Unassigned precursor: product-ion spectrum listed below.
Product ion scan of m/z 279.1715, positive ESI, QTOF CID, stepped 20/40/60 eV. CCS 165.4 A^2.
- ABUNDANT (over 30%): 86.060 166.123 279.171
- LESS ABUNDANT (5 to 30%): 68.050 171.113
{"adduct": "[M+H]+", "fragments": "171.113 C8H15N2O2+; 166.123 C10H16NO+; 86.060 C4H8NO+; 68.050 C4H6N+", "formula": "C15H22N2O3", "rdbe": "6", "smiles": "Cc1ccc(OC(C)CNC(=O)C2CC(O)CN2)cc1"}
